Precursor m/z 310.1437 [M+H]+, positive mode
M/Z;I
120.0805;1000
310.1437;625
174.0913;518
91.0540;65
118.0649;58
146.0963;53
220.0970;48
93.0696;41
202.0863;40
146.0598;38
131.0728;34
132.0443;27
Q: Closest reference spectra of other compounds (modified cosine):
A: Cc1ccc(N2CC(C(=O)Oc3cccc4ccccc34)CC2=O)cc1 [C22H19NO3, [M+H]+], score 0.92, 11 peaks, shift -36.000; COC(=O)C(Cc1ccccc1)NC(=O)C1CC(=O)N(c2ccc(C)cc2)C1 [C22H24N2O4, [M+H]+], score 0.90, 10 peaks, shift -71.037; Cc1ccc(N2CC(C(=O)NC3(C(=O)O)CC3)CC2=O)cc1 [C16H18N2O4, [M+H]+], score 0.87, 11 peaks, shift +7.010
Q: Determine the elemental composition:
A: C19H19NO3
Q: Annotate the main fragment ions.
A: 174.0913 C11H12NO+; 120.0805 C8H10N+; 91.0540 C7H7+
Q: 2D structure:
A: Cc1ccc(OC(=O)C2CC(=O)N(c3ccc(C)cc3)C2)cc1
Q: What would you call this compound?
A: 4-methylphenyl 1-(4-methylphenyl)-5-oxopyrrolidine-3-carboxylate
Q: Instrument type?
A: Orbitrap ID-X
Q: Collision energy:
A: stepped or merged NCE 20/30/60
